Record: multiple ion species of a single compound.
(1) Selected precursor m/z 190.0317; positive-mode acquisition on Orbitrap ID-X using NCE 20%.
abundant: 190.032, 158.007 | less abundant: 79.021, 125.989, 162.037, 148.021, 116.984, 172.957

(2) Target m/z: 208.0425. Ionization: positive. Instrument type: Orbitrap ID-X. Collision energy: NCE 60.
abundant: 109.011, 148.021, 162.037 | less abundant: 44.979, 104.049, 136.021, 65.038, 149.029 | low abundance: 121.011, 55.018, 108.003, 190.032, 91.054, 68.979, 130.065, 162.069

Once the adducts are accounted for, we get 207.0350 from 190.0317 as [M+H-H2O]+; 207.0352 from 208.0425 as [M+H]+.
Q: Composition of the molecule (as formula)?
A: C10H9NO2S
Q: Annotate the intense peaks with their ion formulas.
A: from the [M+H]+ precursor, 162.037 C9H8NS+, 149.029 C8H7NS+, 148.021 C8H6NS+, 136.021 C7H6NS+
Q: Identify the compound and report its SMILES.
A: O=C(O)CCc1nc2ccccc2s1
